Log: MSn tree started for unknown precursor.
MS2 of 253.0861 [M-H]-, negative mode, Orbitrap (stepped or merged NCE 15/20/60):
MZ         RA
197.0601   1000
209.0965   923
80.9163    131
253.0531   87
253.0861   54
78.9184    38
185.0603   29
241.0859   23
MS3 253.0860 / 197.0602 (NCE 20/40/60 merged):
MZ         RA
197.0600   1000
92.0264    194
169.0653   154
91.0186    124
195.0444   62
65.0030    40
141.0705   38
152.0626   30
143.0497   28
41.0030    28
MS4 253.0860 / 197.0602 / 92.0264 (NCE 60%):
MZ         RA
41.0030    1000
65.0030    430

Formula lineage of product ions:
C16H13O3-, minus C3H4O gives C13H9O2-
Question: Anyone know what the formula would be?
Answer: C16H14O3
Question: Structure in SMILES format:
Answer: CC(C(=O)O)c1cccc(C(=O)c2ccccc2)c1
Question: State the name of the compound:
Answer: Dexketoprofen
